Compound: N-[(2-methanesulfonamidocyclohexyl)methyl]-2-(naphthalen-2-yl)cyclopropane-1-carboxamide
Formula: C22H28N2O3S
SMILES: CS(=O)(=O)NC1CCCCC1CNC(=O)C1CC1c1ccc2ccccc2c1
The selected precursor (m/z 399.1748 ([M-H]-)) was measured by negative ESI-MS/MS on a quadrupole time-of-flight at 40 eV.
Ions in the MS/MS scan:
321.1970:100[C21H25N2O-] 93.9960:68[CH4NO2S-] 399.1760:66[C22H27N2O3S-] 205.1010:49[C8H17N2O2S-] 167.0866:22[C13H11-] 78.9727:10[HNO2S-] 210.0934:7[C14H12NO-] 153.1032:7[C8H13N2O-] 195.0800:5 78.9857:4[CH3O2S-] 123.0922:3[C7H11N2-] 76.9697:3[CHO2S-] 94.9950:3
Ion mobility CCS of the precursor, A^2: 225.5
